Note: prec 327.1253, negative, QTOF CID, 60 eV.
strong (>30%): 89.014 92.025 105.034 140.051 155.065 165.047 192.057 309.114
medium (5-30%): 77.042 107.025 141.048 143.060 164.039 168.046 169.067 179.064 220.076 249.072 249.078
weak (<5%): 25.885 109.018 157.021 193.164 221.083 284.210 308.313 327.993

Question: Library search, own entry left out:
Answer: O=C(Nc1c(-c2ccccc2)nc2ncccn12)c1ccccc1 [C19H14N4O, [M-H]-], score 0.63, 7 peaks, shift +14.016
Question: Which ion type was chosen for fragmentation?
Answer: [M-H]-
Question: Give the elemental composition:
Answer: C20H16N4O
Question: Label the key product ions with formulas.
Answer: 309.114 C20H13N4-; 192.057 C12H6N3-; 105.034 C7H5O-
Question: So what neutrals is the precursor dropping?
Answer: H2O (water) to 309.114
Question: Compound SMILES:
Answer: Cc1ccc(-c2nc3ncccn3c2NC(=O)c2ccccc2)cc1
